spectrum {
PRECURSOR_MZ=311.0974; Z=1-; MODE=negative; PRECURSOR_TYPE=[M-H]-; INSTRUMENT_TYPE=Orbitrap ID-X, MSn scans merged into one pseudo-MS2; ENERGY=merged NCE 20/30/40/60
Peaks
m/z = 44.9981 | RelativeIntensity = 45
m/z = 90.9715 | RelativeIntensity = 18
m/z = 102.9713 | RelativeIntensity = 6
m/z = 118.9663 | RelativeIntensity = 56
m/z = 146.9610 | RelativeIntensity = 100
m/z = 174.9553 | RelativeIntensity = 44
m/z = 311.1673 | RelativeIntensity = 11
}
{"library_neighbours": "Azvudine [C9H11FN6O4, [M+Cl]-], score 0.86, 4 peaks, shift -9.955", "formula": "C16H16N4OS"}
